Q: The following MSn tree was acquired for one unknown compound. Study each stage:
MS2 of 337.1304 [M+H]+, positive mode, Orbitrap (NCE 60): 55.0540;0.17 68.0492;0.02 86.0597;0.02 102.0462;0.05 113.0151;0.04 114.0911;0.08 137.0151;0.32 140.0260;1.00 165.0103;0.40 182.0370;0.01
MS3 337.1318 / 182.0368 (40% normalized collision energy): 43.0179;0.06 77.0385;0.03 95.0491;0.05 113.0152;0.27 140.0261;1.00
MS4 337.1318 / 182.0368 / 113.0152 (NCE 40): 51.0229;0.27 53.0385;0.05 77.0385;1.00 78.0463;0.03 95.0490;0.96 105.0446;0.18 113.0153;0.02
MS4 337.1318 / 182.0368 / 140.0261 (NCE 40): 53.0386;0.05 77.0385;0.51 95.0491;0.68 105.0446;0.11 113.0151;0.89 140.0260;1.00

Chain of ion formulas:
C17H22ClN2O3+, minus C8H13NO2 gives C9H9ClNO+, minus C3H3NO gives C6H6Cl+
C17H22ClN2O3+, minus C8H13NO2 gives C9H9ClNO+, minus C2H2O gives C7H7ClN+
Formula: C17H21ClN2O3
Smiles: c1cc(C(CC(=O)N2CCOCC23CC3)NC(C)=O)ccc1Cl
